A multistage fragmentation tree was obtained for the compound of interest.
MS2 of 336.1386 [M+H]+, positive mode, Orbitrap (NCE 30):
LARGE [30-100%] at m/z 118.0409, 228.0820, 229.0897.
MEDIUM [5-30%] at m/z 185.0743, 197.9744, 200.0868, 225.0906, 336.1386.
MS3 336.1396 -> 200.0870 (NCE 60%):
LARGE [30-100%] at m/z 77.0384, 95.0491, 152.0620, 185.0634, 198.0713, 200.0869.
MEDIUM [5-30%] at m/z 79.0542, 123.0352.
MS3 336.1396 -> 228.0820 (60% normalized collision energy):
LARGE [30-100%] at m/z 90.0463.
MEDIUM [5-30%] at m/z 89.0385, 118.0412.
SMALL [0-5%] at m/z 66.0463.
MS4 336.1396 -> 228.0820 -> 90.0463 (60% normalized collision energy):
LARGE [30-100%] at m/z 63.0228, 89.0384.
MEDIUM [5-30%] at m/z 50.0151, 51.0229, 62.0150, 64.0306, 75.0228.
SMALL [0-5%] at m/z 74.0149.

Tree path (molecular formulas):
C21H19FNO2+ -(C8H8O2)-> C13H11FN+
C21H19FNO2+ -(C7H8O)-> C14H11FNO+ -(C7H5FNO)-> C7H6+
Q: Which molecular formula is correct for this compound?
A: C21H18FNO2
Q: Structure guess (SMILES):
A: c1cc(C(=O)Nc2ccc(F)cc2)ccc1COc1cccc(C)c1
